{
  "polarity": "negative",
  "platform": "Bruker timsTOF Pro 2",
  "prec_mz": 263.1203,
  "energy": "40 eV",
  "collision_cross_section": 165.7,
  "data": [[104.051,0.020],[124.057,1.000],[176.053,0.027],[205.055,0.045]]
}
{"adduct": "[M-H]-", "neutral_mass": "264.1274", "formula": "C14H17FN2O2", "smiles": "Cc1cc(NC(=O)C2CCN(C)C(=O)C2)ccc1F"}
